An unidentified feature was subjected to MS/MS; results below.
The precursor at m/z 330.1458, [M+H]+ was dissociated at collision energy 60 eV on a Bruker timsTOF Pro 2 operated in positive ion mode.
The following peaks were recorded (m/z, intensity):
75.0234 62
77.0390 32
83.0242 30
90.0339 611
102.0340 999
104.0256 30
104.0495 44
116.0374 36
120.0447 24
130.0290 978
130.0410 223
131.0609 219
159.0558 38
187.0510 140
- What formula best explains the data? C17H19N3O4
- Molecular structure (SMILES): Cc1noc(-c2ccccc2C(=O)NCC2OC(=O)CC2(C)C)n1
